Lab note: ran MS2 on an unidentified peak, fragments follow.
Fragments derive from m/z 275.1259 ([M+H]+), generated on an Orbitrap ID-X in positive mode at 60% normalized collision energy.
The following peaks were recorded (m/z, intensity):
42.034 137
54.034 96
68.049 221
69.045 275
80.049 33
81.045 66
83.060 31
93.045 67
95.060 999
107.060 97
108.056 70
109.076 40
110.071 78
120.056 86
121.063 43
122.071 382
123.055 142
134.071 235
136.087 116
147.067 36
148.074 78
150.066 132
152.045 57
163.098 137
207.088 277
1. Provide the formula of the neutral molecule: C12H14N6O2
2. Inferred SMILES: Cn1c(=O)c2c(ncn2CCn2cccn2)n(C)c1=O
